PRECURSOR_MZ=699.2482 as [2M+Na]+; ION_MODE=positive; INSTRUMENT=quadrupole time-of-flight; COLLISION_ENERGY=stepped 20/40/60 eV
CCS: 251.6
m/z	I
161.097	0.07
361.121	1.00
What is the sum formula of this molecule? C16H22N2O4S
Major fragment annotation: 161.097 C11H13O+
Molecular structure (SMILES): COc1ccc(C(NC(=O)CN2CCCS2(=O)=O)C2CC2)cc1
Compound: N-[cyclopropyl(4-methoxyphenyl)methyl]-2-(1,1-dioxo-1lambda6,2-thiazolidin-2-yl)acetamide
